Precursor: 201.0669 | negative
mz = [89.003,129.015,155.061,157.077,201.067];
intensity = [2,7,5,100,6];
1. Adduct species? [M-H]-
2. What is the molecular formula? C11H10N2O2
3. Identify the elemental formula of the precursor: C11H9N2O2-
4. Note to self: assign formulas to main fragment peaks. 157.077 C10H9N2-; 155.061 C10H7N2-
5. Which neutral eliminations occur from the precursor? CO2 (carbon dioxide) to 157.077, CH2O2 (formic acid (or H2O + CO)) to 155.061
6. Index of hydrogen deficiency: 8
7. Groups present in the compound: carboxylic acid; pyridine; imidazole
8. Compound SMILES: O=C(O)c1ccc2nc(C3CC3)cn2c1
9. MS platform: Orbitrap ID-X
10. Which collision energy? stepped or merged NCE 20/30/60
